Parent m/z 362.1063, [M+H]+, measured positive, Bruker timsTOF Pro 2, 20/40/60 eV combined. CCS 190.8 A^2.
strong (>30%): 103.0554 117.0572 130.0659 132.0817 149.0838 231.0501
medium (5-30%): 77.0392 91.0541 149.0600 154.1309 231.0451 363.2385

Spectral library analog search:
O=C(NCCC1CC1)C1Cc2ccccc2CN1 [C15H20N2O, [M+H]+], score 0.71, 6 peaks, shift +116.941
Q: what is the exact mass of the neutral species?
361.0984
Which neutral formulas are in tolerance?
C11H25ClN3O4PS (-0.5 ppm), C18H19NO5S (+1.7 ppm), C16H22ClFNO3P (-5.4 ppm), C11H22ClFN3O5P (+5.7 ppm), C12H17F2N7S2 (+9.8 ppm); 97 CHNOPSFCl formulas within 10 ppm
Elemental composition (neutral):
C18H19NO5S
Label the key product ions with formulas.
149.0838 C9H11NO+; 149.0600 C9H9O2+; 132.0817 C9H10N+; 130.0659 C9H8N+; 117.0572 C8H7N+; 103.0554 C8H7+; 91.0541 C7H7+; 77.0392 C6H5+
Which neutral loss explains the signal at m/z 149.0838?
C9H9O4S
Assigned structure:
Cc1cc(S(=O)(=O)N2CC(O)Cc3ccccc32)cc(C(=O)O)c1C
